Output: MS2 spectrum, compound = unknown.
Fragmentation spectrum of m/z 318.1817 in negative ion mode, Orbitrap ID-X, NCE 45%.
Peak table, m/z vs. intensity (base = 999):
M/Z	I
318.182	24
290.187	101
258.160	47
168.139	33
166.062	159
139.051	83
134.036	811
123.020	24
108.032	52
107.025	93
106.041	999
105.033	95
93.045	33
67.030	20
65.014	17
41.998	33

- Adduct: [M-H]-
- Computed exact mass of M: 319.1896
- formula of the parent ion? C17H24N3O3-
- Assign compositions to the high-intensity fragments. 290.187 C16H24N3O2-; 166.062 C7H8N3O2-; 139.051 C6H7N2O2-; 134.036 C6H4N3O-; 108.032 C5H4N2O-; 107.025 C5H3N2O-; 106.041 C5H4N3-; 105.033 C5H3N3-
- formula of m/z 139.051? C6H7N2O2-
- In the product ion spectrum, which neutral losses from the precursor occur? CO (carbon monoxide) to 290.187
- Anything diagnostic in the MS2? 41.998 = cyanate
- Formula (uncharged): C17H25N3O3
- Anyone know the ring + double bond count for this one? 7
- Detected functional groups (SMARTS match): ester; amide; methoxy; pyrazole
- Structure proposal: COC(=O)C1c2cn[nH]c2CN1C(=O)CCC1CCCCCC1
